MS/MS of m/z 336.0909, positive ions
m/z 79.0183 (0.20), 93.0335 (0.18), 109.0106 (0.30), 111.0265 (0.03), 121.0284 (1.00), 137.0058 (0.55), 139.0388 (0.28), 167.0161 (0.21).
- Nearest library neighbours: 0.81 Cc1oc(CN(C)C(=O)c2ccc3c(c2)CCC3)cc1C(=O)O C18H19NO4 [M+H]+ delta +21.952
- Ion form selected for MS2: [M+H]+
- Neutral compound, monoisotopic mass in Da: 335.0827
- What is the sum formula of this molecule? C16H17NO5S
- Elucidated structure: Cc1oc(CN(C)C(=O)c2cc3c(s2)CCOC3)cc1C(=O)O
- Instrument: Bruker timsTOF Pro 2
- Energy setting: 60 eV
- CCS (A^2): 250.4
